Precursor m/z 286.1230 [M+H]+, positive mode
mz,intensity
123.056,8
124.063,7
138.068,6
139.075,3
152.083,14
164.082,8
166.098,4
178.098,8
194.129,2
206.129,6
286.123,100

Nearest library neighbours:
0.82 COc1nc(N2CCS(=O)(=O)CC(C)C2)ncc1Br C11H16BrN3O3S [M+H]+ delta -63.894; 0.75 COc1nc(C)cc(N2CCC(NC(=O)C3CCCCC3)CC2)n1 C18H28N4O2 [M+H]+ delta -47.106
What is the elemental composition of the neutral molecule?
C12H19N3O3S
Proposed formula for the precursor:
C12H20N3O3S+
Deduced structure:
COc1cc(C)nc(N2CCS(=O)(=O)CC(C)C2)n1
What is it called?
4-(4-methoxy-6-methylpyrimidin-2-yl)-6-methyl-1lambda6,4-thiazepane-1,1-dione
Which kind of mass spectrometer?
Bruker timsTOF Pro 2
Which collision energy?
stepped 20/40/60 eV
